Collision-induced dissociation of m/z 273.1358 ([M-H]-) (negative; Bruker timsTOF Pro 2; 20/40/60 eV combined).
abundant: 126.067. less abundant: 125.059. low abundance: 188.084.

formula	C14H18N4O2
smiles	CCCc1nnc(NCc2ccc(NC(C)=O)cc2)o1
